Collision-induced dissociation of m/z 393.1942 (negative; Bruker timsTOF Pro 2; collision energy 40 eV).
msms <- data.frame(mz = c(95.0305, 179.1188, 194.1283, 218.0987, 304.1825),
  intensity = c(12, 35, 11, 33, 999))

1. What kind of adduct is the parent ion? [M+HCOO]-
2. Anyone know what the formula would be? C18H25FN4O2
3. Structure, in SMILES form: NC(=O)N1CCC(NC(=O)C2CCCCN2Cc2ccc(F)cc2)C1
